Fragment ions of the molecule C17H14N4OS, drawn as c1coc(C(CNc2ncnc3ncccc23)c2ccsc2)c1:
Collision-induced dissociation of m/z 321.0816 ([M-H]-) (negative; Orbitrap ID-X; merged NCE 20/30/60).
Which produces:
intense | 135.027 145.051 163.021 321.081
moderate | 118.040 133.011 158.059
faint | 106.995
